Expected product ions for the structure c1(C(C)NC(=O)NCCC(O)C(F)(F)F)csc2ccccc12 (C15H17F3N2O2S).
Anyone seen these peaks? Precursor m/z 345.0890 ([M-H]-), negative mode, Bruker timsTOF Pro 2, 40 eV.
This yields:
Mz 176.054 y 100 ion C10H10NS-
Mz 68.995 y 20 ion CF3-
Mz 111.006 y 16 ion C3H2F3O-
Mz 68.998 y 16
Mz 133.011 y 13 ion C5H3F2O2-
Mz 202.034 y 10
Mz 188.010 y 6
Mz 135.031 y 5
CCS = 174.6
